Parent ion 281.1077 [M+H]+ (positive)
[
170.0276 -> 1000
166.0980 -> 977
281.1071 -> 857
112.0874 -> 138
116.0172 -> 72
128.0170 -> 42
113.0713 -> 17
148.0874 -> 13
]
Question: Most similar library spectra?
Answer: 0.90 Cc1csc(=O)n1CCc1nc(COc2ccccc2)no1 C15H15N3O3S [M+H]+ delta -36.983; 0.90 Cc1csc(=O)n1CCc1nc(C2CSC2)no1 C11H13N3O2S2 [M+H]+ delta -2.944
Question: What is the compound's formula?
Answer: C12H16N4O2S
Question: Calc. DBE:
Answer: 7
Question: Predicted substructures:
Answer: amide, pyrazole, thiazole
Question: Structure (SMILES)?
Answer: Cc1cc(NC(=O)CCn2c(C)csc2=O)n(C)n1
Question: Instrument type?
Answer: Bruker timsTOF Pro 2
Question: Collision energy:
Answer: 20 eV
Question: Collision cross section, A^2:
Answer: 162.0
